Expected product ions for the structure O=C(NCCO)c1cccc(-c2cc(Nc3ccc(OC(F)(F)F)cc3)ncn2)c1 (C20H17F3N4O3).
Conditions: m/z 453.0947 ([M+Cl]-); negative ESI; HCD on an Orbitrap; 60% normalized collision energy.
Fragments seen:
84.9902 100
348.1211 29
261.0897 27
330.0844 26
331.1182 20
417.1167 17
41.9981 13
317.1030 9
